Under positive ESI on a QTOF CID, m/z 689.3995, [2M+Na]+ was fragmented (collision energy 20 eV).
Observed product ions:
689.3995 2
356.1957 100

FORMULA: C18H27N3O3
